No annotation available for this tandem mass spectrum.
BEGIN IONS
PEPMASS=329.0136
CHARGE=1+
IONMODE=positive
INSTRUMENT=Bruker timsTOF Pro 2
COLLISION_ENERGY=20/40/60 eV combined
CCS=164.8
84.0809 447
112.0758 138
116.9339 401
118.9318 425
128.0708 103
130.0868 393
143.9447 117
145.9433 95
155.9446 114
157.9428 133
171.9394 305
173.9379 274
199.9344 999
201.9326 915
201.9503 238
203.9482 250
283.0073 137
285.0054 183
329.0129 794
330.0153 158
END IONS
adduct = [M+H]+
neutral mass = 328.0059
precursor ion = C12H14BrN2O4+
fragments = 199.9344 C6H3BrNO2+; 130.0868 C6H12NO2+; 84.0809 C5H10N+
formula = C12H13BrN2O4
rdbe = 7
groups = carboxylic acid, amide, pyridine, pyrrolidine, aryl bromide
name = 1-(5-bromo-6-oxo-1,6-dihydropyridine-3-carbonyl)-3-methylpyrrolidine-3-carboxylic acid
smiles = CC1(C(=O)O)CCN(C(=O)c2c[nH]c(=O)c(Br)c2)C1
